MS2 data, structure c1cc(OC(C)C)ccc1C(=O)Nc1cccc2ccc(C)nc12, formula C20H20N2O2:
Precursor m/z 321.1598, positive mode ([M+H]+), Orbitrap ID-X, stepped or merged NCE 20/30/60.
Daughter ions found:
MINOR [<5%] at m/z 65.0384 [C5H5+].
INTERMEDIATE [5-30%] at m/z 321.1602 [C20H21N2O2+],111.0439.
DOMINANT [>30%] at m/z 121.0283 [C7H5O2+],163.0754 [C10H11O2+].
